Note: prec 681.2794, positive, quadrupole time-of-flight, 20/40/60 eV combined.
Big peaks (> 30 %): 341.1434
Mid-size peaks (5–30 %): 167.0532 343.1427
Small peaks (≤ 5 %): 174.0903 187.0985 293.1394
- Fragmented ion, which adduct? [2M+H]+
- Identify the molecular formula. C18H20N4OS
- Exercise: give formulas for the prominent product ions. 341.1434 C18H21N4OS+; 187.0985 C10H11N4+; 167.0532 C9H11OS+
- What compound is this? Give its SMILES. c1cc(NCc2ccc(SC)c(OC)c2)cc(-c2nncn2C)c1
